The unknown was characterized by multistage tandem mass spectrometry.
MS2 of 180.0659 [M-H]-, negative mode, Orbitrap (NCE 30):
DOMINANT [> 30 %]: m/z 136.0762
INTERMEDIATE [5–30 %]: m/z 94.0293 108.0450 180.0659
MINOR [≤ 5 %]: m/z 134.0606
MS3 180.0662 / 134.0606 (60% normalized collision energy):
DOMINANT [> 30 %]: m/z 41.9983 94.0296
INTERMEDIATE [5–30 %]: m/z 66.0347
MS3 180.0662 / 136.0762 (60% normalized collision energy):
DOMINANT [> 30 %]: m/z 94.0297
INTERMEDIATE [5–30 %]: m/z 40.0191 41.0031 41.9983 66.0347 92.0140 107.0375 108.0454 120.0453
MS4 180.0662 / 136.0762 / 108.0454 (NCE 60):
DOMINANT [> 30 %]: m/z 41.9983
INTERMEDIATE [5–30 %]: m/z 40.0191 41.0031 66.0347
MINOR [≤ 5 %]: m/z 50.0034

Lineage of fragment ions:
C9H10NO3-, minus CH2O2 gives C8H8NO-
C9H10NO3-, minus CO2 gives C8H10NO-, minus C2H4 gives C6H6NO-
{"formula": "C9H11NO3", "smiles": "CC(C)c1ccc(C(=O)O)c(=O)[nH]1"}
